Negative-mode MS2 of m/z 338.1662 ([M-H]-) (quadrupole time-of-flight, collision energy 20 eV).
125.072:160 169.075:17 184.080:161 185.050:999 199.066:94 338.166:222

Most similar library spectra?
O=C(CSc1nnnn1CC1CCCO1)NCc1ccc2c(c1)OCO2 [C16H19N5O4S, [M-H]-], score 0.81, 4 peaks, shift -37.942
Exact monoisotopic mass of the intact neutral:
339.1729
Formulas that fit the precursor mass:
C15H25N5O2S (+1.7 ppm), C13H27FN3O4P (+3.4 ppm), C20H22FN3O (-3.6 ppm), C12H23F2N5O4 (+4.9 ppm), C19H27ClFNO (-9.0 ppm); 32 CHNOPSFCl formulas within 10 ppm
What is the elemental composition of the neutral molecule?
C15H25N5O2S
Major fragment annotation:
199.066 C7H11N4OS-; 185.050 C6H9N4OS-; 184.080 C9H14NOS-
Predicted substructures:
amide; thioether
Annotated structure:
CC1CCC(NC(=O)CSc2nnnn2C2CCOCC2)CC1
